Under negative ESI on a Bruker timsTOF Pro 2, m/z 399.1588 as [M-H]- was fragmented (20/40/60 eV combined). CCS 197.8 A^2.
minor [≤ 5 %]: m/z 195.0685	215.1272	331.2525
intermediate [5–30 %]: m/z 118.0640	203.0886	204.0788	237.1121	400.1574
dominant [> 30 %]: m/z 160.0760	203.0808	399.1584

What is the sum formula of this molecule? C21H25ClN4O2. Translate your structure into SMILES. CC(=O)Nc1cccc(C(C)NC(=O)N2CCN(c3cccc(Cl)c3)CC2)c1.
